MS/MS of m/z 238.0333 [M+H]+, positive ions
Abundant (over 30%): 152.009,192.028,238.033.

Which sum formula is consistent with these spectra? C11H8FNO2S
Peak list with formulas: 192.028 C10H7FNS+
Neutral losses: CH2O2 (formic acid (or H2O + CO)) to 192.028
Rings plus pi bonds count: 8
Propose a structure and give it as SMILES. O=C(O)Cc1nc(-c2ccccc2F)cs1
Which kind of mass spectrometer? Orbitrap ID-X
Energy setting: stepped or merged NCE 20/30/60
